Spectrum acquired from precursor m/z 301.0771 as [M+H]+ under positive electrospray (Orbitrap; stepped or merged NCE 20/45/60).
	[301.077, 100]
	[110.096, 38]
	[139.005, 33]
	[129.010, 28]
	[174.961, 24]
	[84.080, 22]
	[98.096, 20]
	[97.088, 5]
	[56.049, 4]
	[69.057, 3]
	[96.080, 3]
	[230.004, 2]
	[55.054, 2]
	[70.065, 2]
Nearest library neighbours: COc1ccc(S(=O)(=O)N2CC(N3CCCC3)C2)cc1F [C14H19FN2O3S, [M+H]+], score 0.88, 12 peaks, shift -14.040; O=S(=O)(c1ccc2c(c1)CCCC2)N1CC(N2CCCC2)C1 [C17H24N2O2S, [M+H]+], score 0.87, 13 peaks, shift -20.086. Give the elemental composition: C13H17ClN2O2S. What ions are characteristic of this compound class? 70.065 = pyrrolinium (proline/pyrrolidine immonium). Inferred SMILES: O=S(=O)(c1cccc(Cl)c1)N1CC(N2CCCC2)C1.
